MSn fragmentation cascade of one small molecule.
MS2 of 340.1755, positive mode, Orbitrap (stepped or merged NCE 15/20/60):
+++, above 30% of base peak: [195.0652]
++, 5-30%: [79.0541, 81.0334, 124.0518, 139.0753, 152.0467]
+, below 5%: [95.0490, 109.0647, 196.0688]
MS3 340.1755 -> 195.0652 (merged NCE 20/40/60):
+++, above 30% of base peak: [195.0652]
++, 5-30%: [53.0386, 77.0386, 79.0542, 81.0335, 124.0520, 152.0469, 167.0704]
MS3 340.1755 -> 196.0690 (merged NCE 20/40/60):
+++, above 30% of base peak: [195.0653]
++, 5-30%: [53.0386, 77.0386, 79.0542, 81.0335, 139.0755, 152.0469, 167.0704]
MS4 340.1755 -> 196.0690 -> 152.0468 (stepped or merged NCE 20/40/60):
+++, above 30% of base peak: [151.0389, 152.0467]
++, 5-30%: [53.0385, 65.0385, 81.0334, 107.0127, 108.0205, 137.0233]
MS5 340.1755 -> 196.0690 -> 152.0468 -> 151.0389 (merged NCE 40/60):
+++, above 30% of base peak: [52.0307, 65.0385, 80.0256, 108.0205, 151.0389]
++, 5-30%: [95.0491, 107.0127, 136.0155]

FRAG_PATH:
C17H26NO6+ -(C7H15NO2)-> C10H11O4+
ADDUCT	[M+H]+
FORMULA	C17H25NO6
SMILES	COC(=O)C(CC(C)C)NC(=O)c1cc(OC)c(OC)c(OC)c1
